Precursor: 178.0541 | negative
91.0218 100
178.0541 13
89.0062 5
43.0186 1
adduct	[M-H]-
formula	C6H13NO3S
fragments	91.0218 C3H7OS-; 89.0062 C3H5OS-
class	Organic acids and derivatives > Carboxylic acids and derivatives > Amino acids, peptides, and analogues
name	Fudosteine
smiles	NC(CSCCCO)C(=O)O
instrument	Orbitrap ID-X
collision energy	merged NCE 15/20/60
